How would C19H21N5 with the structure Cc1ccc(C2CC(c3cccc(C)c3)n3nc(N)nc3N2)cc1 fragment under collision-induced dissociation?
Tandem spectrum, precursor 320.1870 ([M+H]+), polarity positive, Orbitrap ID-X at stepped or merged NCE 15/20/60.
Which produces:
strong (>30%): 202.109 [C10H12N5+] 320.186 [C19H22N5+]
medium (5-30%): 110.046 [C3H4N5+] 118.065 [C8H8N+] 129.070 [C10H9+] 221.132 [C17H17+]
weak (<5%): 105.070 [C8H9+] 206.109 [C16H14+]
